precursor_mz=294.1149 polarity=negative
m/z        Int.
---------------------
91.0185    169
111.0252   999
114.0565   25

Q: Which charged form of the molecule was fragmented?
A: [M-H]-
Q: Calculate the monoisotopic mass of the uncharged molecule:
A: 295.1220
Q: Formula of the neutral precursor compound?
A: C15H18FNO4
Q: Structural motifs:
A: carboxylic acid; amide; benzene ring; pyrrolidine; aryl fluoride
Q: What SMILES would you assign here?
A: C1CN(C(=O)CCCOc2ccc(F)cc2)CC1C(=O)O
Q: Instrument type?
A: Bruker timsTOF Pro 2
Q: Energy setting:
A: 60 eV
Q: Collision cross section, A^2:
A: 168.3
